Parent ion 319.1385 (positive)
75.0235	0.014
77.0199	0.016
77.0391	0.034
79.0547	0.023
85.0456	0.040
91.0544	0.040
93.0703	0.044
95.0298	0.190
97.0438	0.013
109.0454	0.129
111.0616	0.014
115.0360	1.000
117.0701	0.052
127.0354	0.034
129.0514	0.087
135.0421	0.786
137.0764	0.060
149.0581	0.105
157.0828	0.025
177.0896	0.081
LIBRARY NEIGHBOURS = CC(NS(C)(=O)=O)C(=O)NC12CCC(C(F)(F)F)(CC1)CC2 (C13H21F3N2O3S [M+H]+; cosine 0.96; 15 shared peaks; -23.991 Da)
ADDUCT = [M+H]+
CANDIDATE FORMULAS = C14H22O8 (-0.8 ppm), C13H17F3N4O2 (+2.7 ppm), C11H22N6OS2 (+4.9 ppm), C10H21F3N4O2S (-7.9 ppm), C13H23ClN4OS (+9.8 ppm); 45 CHNOPSFCl formulas within 10 ppm
FORMULA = C13H17F3N4O2
FRAGMENTS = 149.0581 C7H8F3+, 135.0421 C6H6F3+, 129.0514 C7H7F2+
GROUPS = amide; trifluoromethyl
SMILES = Nc1nnc(CNC(=O)C23CCC(C(F)(F)F)(CC2)CC3)o1
INSTRUMENT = Bruker timsTOF Pro 2
COLLISION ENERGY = 60 eV
CCS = 173.3
